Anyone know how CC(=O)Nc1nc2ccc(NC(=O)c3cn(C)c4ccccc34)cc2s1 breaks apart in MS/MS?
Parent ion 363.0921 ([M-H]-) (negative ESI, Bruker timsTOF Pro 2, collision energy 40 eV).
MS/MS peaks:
261.0907 / 3, 267.0599 / 8, 279.0480 / 16, 294.0709 / 100 = C16H12N3OS-, 321.0825 / 45 = C17H13N4OS-
CCS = 190.6
